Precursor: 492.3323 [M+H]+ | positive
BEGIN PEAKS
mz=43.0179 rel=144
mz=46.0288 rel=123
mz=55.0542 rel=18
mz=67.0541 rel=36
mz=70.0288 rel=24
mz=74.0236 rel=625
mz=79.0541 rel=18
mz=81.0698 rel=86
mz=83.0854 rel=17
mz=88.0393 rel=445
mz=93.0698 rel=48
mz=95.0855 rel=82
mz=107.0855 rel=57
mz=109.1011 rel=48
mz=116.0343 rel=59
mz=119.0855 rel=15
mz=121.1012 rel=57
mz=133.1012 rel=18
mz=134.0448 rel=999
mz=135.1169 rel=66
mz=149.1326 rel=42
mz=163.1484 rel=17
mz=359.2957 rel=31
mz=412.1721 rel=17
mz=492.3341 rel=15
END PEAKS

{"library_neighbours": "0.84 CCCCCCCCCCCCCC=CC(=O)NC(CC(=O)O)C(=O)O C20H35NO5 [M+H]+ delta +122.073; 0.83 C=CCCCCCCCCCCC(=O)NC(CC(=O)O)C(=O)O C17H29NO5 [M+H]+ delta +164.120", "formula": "C28H45NO6", "fragments": "135.1169 C10H15+; 134.0448 C4H8NO4+; 95.0855 C7H11+; 88.0393 C3H6NO2+; 81.0698 C6H9+; 74.0236 C2H4NO2+; 46.0288 CH4NO+; 43.0179 C2H3O+", "smiles": "CC(CCC(=O)O)C1CCC2C3CCC4CC(OC(=O)C(N)CC(=O)O)CCC4(C)C3CCC12C", "name": "alpha-2,3-sialyltransferase-IN-1", "instrument": "Orbitrap ID-X, MSn scans merged into one pseudo-MS2", "collision_energy": "stepped or merged NCE 15/20/40/60"}
